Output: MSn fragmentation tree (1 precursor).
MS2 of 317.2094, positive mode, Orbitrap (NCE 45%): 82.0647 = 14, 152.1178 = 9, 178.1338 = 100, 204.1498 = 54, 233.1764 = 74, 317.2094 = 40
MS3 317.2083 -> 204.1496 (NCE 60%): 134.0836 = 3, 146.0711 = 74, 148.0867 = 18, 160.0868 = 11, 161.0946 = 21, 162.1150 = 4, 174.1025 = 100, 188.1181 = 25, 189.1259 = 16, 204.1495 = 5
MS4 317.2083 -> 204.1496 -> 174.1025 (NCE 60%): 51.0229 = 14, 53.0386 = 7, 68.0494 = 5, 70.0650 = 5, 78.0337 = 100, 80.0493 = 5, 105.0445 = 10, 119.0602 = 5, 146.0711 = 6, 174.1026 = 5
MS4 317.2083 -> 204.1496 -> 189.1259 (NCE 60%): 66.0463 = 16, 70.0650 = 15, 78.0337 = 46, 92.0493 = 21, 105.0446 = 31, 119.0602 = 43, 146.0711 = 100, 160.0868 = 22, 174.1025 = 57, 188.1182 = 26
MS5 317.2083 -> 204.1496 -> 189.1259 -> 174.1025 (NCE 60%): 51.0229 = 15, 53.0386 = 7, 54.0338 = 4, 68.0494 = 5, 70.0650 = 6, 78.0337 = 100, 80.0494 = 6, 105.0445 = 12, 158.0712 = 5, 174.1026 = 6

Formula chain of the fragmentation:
C16H25N6O+ -(C4H7N3O)-> C12H18N3+ -(C2H6)-> C10H12N3+
C16H25N6O+ -(C4H7N3O)-> C12H18N3+ -(CH3)-> C11H15N3+ -(CH3)-> C10H12N3+
Anyone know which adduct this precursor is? [M+H]+. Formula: C16H24N6O. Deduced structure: CC(C)(C)c1cc(N2CCN(Cc3nc(C)no3)CC2)ncn1.
